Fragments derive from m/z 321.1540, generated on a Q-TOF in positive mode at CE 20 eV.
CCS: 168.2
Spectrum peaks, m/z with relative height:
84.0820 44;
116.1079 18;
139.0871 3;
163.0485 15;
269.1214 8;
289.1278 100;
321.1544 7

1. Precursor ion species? [M+H]+
2. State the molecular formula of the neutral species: C13H19F3N4O2
3. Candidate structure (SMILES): N(Cc1cn(C)nc1C(F)(F)F)C(=O)NCC1(OC)CCC1
4. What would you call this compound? 3-[(1-methoxycyclobutyl)methyl]-1-{[1-methyl-3-(trifluoromethyl)-1H-pyrazol-4-yl]methyl}urea
